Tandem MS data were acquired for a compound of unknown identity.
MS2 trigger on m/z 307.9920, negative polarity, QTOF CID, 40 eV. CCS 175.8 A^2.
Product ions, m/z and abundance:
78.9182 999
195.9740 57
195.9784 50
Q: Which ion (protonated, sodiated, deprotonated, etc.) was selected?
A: [M-H]-
Q: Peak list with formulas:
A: 195.9784 C8H7BrN-; 78.9182 Br-
Q: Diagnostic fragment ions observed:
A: 78.9182 = bromide
Q: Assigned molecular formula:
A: C13H12BrNO3
Q: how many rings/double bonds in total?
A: 8
Q: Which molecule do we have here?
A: 1-(6-bromo-2,3-dihydro-1H-indole-1-carbonyl)cyclopropane-1-carboxylic acid
Q: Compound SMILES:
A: O=C(O)C1(C(=O)N2CCc3ccc(Br)cc32)CC1
